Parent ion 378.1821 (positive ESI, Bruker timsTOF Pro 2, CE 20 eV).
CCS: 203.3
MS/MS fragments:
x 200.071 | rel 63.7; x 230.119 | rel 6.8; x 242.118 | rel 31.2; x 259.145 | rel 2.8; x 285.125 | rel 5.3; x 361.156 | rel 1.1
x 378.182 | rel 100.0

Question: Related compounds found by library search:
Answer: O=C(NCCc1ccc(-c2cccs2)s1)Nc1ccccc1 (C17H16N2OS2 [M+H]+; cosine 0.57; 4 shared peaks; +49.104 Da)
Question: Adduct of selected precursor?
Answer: [M+H]+
Question: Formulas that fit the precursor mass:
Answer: C22H23N3O3 (+2.3 ppm), C16H31ClF3NOS (-5.0 ppm), C13H29ClFN3O6 (+5.1 ppm), C14H30ClF2N3O2S (+8.7 ppm), C19H33Cl2NS (+9.9 ppm); 73 CHNOPSFCl formulas within 10 ppm
Question: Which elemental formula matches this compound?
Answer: C22H23N3O3
Question: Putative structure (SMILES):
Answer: c1cc(OCCC)ccc1Oc1ncccc1CNC(=O)Nc1ccccc1
